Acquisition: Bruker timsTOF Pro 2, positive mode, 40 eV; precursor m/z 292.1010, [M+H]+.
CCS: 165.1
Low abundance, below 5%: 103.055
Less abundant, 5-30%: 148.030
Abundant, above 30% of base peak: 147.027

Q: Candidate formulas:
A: C10H20F3NOS2 (-0.4 ppm), C15H17NO3S (+2.8 ppm), C11H16F2N3O2P (-3.8 ppm), C10H18ClN5OS (+5.7 ppm), C13H14FN5S (-5.7 ppm); 31 CHNOPSFCl formulas within 10 ppm
Q: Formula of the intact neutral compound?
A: C15H17NO3S
Q: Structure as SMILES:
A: COC1(C(=O)O)CCN(Cc2csc3ccccc23)C1
Q: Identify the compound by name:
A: 1-[(1-benzothiophen-3-yl)methyl]-3-methoxypyrrolidine-3-carboxylic acid
